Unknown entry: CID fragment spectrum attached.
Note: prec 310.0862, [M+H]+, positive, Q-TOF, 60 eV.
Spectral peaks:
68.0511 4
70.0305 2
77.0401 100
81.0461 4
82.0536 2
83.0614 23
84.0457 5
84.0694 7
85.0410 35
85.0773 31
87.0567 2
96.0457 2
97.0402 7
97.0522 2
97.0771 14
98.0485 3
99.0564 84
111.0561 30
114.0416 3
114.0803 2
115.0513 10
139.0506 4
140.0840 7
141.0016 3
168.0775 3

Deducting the [M+H]+ adduct from the precursor gives 310.0862 - 1.0073 = 309.0789 Da.
Formula: C13H15N3O4S, +1.9 ppm, RDBE 8 (one of 56 candidates at 10 ppm).
Peak-by-peak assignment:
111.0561 C5H7N2O+, loss of C8H9NO3S
99.0564 C4H7N2O+, loss of C9H9NO3S
97.0771 C5H9N2+, loss of C8H7NO4S
85.0773 C4H9N2+, loss of C9H7NO4S
85.0410 C3H5N2O+, loss of C10H11NO3S
83.0614 C4H7N2+, loss of C9H9NO4S
77.0401 C6H5+, loss of C7H11N3O4S; phenyl
Candidate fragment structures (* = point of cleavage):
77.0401 *c1ccccc1
We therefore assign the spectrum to O=C1NCC2CN(S(=O)(=O)c3ccccc3)CCN2C1=O, a compound of formula C13H15N3O4S.
